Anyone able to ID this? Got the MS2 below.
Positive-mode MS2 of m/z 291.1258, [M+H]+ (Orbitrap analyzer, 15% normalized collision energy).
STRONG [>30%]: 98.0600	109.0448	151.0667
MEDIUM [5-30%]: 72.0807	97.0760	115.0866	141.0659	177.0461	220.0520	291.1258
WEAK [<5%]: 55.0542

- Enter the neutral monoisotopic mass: 290.1179
- What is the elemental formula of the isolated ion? C14H16FN4O2+
- Which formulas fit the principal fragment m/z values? 177.0461 C9H6FN2O+, 151.0667 C8H8FN2+, 115.0866 C5H11N2O+, 109.0448 C7H6F+, 98.0600 C5H8NO+
- Elemental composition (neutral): C14H15FN4O2
- What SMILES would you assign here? O=C(Nc1nc(Cc2ccc(F)cc2)no1)N1CCCC1
